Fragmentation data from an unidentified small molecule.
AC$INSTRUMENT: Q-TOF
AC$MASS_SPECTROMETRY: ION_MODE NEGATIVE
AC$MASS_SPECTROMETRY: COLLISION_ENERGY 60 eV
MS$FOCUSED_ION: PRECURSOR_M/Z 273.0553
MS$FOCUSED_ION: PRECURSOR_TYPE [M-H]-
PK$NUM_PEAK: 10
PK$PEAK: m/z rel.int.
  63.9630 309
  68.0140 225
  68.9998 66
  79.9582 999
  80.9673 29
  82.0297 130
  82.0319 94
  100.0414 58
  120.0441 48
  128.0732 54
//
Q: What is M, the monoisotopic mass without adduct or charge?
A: 274.0623
Q: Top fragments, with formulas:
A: 128.0732 C6H10NO2-, 100.0414 C4H6NO2-, 82.0297 C4H4NO-, 79.9582 O3S-, 68.9998 C3HO2-, 68.0140 C3H2NO-, 63.9630 O2S-
Q: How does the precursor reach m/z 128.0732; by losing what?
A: C4H3NO3S
Q: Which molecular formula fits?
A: C10H14N2O5S
Q: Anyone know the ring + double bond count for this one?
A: 5
Q: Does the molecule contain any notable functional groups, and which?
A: carboxylic acid, sulfonamide
Q: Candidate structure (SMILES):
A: O=C(O)CN(C1CCC1)S(=O)(=O)Cc1ccon1
